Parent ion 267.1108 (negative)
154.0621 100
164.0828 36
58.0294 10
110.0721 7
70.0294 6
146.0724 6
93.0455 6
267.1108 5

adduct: [M-H]-
candidate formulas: C11H22ClFN2S (+1.7 ppm), C14H15F3N2 (-2.4 ppm), C11H16N4O4 (+3.4 ppm), C9H21FN4S2 (-4.1 ppm), C9H18F2N4OS (+4.2 ppm); 9 CHNOPSFCl formulas within 5 ppm
formula: C11H16N4O4
precursor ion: C11H15N4O4-
groups: carboxylic acid, amide, imidazole
smiles: CC(=O)NCCC(=O)NC(Cc1cnc[nH]1)C(=O)O
name: Acetylcarnosine
instrument: Orbitrap ID-X
collision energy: NCE 30%
